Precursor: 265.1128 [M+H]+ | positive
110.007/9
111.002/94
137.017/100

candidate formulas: C7H11F3N8 (-1.3 ppm), C12H16N4OS (+3.9 ppm), C11H20O5S (+9.0 ppm); 21 CHNOPSFCl formulas within 10 ppm
formula: C12H16N4OS
fragments: 137.017 C6H5N2S+
smiles: C1CC1N(CC)C(=O)NCc1cn2ccsc2n1
instrument: Bruker timsTOF Pro 2
collision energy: 60 eV
ccs: 159.5
